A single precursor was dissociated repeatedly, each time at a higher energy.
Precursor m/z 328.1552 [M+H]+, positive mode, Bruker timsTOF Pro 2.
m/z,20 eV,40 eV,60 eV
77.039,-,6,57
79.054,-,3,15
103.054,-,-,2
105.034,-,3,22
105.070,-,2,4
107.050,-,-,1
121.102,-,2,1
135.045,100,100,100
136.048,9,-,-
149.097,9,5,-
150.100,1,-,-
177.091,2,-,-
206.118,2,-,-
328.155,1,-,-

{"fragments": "135.045 C8H7O2+, 105.034 C7H5O+, 79.054 C6H7+, 77.039 C6H5+", "formula": "C19H21NO4", "smiles": "Cc1ccc(OC(C)C(=O)NCc2ccc3c(c2)OCO3)cc1C"}
